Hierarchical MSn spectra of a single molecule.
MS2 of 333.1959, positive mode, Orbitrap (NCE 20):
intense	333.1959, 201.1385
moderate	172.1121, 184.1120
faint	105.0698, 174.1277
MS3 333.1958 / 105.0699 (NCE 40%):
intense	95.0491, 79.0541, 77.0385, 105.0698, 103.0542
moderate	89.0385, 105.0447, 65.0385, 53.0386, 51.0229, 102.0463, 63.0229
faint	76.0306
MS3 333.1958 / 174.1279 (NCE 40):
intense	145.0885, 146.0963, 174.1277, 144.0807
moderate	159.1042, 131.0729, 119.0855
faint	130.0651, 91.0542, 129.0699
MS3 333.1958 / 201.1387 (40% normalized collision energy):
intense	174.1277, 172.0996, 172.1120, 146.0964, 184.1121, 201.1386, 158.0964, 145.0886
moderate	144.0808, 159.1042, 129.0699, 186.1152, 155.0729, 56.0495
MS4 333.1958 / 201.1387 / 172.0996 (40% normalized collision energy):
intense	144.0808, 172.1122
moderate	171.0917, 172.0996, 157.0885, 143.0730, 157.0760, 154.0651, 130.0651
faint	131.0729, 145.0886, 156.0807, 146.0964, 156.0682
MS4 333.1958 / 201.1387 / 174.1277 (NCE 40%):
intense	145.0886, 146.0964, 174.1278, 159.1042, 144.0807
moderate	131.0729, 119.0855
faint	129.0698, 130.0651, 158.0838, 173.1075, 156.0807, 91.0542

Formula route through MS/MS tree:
C22H25N2O+, minus C14H16N2O gives C8H9+
C22H25N2O+, minus C10H9NO gives C12H16N+
C22H25N2O+, minus C9H8O gives C13H17N2+, minus C2H5 gives C11H12N2+
C22H25N2O+, minus C9H8O gives C13H17N2+, minus CHN gives C12H16N+
Adduct: [M+H]+
Formula: C22H24N2O
Smiles: CCn1cc2c3c(cccc31)CN(C(=O)Cc1ccccc1C)CC2
Name: 1-(1-ETHYL-1,3,4,6-TETRAHYDRO-5H-AZEPINO[5,4,3-CD]INDOL-5-YL)-2-(2-METHYLPHENYL)-1-ETHANONE
